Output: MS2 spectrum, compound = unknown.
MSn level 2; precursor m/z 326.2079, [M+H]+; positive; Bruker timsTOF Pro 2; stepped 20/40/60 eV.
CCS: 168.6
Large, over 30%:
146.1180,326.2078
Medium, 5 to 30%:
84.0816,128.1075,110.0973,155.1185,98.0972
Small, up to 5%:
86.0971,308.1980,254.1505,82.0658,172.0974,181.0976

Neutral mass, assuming [M+H]+: 326.2079 - 1.0073 = 325.2006 Da.
The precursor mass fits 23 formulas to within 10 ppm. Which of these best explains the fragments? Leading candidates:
C9H27N9O2S -0.7 ppm, 78%
C16H27N3O4 +1.4 ppm, 84%
C10H28N7O3P +4.6 ppm, 79%
C9H24FN9O3 +6.2 ppm, 79%
Fragment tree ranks C16H27N3O4 first (+1.4 ppm, RDBE 5).
Explaining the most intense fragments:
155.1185 C8H15N2O+, loss of C8H13NO3
146.1180 C7H16NO2+, loss of C9H12N2O2
128.1075 C7H14NO+, loss of C9H14N2O3
110.0973 C7H12N+, loss of C9H16N2O4
98.0972 C6H12N+, loss of C10H16N2O4
86.0971 C5H12N+, loss of C11H16N2O4
84.0816 C5H10N+, loss of C11H18N2O4
Substructures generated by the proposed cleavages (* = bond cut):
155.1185 *NCCCc1c(C)noc1C
146.1180 *N1CC(CO)OC(C)(C)C1
128.1075 *CC1CN(*)CC(C)(C)O1
In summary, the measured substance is Cc1noc(C)c1CCCNC(=O)N1CC(CO)OC(C)(C)C1, of composition C16H27N3O4.
